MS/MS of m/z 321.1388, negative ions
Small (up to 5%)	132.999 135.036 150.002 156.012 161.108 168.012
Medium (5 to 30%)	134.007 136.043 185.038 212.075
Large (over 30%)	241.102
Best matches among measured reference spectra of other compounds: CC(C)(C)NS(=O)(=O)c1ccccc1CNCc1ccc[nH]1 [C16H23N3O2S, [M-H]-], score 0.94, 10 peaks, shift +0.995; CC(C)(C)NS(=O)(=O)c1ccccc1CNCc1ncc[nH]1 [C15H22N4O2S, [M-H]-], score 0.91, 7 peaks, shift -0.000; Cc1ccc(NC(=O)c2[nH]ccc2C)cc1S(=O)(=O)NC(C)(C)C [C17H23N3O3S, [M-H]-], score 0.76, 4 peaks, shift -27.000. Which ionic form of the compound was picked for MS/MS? [M-H]-. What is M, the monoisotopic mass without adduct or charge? 322.1463. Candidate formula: C15H22N4O2S. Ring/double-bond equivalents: 7. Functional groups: secondary amine; sulfonamide; benzene ring; pyrazole. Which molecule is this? N-tert-butyl-2-({[(1H-pyrazol-3-yl)methyl]amino}methyl)benzene-1-sulfonamide. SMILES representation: CC(C)(C)NS(=O)(=O)c1ccccc1CNCc1cc[nH]n1. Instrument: Bruker timsTOF Pro 2. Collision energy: 40 eV. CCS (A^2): 180.2.
